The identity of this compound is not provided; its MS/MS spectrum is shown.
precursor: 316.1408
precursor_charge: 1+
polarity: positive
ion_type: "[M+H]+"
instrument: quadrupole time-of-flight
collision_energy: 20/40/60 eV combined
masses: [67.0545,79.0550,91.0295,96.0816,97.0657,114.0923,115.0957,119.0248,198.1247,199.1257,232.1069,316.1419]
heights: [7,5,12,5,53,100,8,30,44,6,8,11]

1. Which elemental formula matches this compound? C15H17N5O3
2. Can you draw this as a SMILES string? Cc1noc(C(NC(=O)c2cc(C#N)c[nH]2)C2CCOCC2)n1
